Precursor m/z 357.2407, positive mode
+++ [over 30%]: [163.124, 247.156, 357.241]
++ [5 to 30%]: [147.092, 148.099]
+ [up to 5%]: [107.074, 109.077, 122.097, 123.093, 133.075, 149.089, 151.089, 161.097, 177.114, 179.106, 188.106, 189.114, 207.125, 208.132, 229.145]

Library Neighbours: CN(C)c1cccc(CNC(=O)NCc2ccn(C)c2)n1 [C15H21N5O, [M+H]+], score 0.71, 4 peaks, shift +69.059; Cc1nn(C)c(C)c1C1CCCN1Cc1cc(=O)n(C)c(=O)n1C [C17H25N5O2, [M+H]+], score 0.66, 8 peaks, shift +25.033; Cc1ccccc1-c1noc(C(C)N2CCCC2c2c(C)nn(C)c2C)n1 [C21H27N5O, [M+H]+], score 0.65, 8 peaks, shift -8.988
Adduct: [M+H]+
Candidate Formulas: C18H33ClN4O (-2.4 ppm), C19H28N6O (+2.7 ppm), C14H28F4N6 (+6.4 ppm), C18H35F3OS (-7.4 ppm), C21H37ClS (+8.3 ppm); 26 CHNOPSFCl formulas within 10 ppm
Formula: C19H28N6O
Fragments: 247.156 C13H19N4O+, 163.124 C10H15N2+, 147.092 C9H11N2+
Smiles: Cn1nc(C)c(C2CCCN2c2cc(N3CCCC3CO)ncn2)c1C
Instrument: Bruker timsTOF Pro 2
Collision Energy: stepped 20/40/60 eV
Ccs: 185.2
